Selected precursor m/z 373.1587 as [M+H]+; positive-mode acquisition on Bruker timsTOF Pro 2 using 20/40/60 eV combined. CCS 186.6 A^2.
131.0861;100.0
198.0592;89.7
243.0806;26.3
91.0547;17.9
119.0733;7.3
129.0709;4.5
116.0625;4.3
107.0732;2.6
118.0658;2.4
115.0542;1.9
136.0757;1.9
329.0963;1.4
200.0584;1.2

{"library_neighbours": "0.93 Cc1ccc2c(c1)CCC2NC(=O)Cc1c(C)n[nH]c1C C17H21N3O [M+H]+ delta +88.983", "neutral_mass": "372.1508", "candidate_formulas": "C14H30Cl2N4OS (-0.8 ppm), C20H24N2O3S (+1.8 ppm), C16H28F3O2PS (+3.9 ppm), C20H21FN2O4 (+7.8 ppm); 96 CHNOPSFCl formulas within 10 ppm", "formula": "C20H24N2O3S", "fragments": "198.0592 C9H12NO2S+; 131.0861 C10H11+; 129.0709 C10H9+; 119.0733 C8H9N+; 91.0547 C7H7+", "smiles": "Cc1ccc(S(C)(=O)=O)cc1NCC(=O)NC1CCCc2ccccc21"}
